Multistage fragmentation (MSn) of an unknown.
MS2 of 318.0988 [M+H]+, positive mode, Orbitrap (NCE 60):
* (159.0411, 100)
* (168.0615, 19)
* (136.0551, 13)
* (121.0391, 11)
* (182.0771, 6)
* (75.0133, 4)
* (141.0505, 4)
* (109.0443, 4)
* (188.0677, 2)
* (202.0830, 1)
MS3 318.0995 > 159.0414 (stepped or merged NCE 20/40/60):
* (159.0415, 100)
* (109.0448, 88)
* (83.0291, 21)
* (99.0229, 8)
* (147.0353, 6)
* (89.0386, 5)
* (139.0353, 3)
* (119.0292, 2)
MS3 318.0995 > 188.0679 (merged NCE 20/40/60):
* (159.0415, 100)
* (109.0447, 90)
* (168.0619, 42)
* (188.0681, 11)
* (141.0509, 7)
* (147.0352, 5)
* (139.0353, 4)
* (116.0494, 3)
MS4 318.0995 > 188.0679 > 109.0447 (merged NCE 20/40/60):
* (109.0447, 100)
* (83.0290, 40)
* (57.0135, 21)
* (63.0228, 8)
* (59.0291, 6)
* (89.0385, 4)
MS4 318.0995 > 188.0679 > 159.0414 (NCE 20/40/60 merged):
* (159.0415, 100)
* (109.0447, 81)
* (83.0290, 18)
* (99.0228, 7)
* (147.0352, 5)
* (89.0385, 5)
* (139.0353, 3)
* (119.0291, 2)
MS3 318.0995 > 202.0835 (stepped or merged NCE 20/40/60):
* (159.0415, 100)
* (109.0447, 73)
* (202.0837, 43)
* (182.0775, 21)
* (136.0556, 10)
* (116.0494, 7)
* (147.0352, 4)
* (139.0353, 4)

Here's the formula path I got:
C12H15F3N5S+ -(C4H9N5S)-> C8H6F3+
C12H15F3N5S+ -(C3H6N4S)-> C9H9F3N+ -(C2H3F2N)-> C7H6F+
C12H15F3N5S+ -(C3H6N4S)-> C9H9F3N+ -(CH3N)-> C8H6F3+
C12H15F3N5S+ -(C2H4N4S)-> C10H11F3N+
{"formula": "C12H14F3N5S", "smiles": "Cn1nnnc1SCCNCc1ccccc1C(F)(F)F"}
